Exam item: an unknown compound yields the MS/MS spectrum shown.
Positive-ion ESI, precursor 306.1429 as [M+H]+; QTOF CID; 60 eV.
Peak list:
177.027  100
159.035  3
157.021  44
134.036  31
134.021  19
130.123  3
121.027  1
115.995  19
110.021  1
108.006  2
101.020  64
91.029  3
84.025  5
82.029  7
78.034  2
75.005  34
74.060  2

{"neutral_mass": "305.1351", "fragments": "177.027 C6H4F3N2O+, 157.021 C6H3F2N2O+, 134.021 C5H3F3N+, 130.123 C7H16NO+, 82.029 C4H4NO+", "formula": "C13H18F3N3O2", "groups": "amide, morpholine, pyrazole, trifluoromethyl", "smiles": "CCCC1CN(C(=O)c2c(C(F)(F)F)n[nH]c2C)CCO1"}
